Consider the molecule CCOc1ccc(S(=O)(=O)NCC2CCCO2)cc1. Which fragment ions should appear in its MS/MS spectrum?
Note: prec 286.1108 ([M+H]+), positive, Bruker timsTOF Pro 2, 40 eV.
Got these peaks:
65.0382 ... 4.2 "C5H5+"
67.0542 ... 13.7 "C5H7+"
77.0385 ... 19.9 "C6H5+"
84.0809 ... 100.0 "C5H10N+"
91.0542 ... 14.0 "C7H7+"
92.0258 ... 2.8 "C6H4O+"
93.0338 ... 3.1 "C6H5O+"
103.0539 ... 2.9 "C8H7+"
109.0288 ... 20.6
121.0648 ... 24.7 "C8H9O+"
137.0597 ... 3.8
CCS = 168.1
